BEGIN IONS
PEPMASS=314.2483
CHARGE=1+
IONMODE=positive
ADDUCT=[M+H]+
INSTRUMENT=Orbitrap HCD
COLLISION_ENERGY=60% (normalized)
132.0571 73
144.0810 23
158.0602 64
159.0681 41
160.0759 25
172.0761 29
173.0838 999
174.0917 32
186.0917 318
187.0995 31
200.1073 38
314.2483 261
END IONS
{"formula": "C21H31NO", "name": "1-Methyl-2-undecylquinolin-4(1H)-one", "smiles": "CCCCCCCCCCCc1cc(=O)c2ccccc2n1C", "main_family": "Rutaceae"}
